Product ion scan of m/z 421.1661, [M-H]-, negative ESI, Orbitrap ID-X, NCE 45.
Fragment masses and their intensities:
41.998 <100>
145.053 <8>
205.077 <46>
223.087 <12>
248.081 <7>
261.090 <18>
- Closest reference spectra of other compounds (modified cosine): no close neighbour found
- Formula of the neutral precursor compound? C26H22N4O2
- Which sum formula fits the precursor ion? C26H21N4O2-
- Do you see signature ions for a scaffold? 41.998 = cyanate
- From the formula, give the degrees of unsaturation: 18
- Into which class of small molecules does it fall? Organoheterocyclic compounds > Quinolines and derivatives
- Can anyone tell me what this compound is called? N-[2-(5-METHOXY-1H-INDOL-3-YL)ETHYL]-2-(PYRIDIN-2-YL)QUINOLINE-4-CARBOXAMIDE
- Structure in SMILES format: COc1ccc2[nH]cc(CCNC(=O)c3cc(-c4ccccn4)nc4ccccc34)c2c1
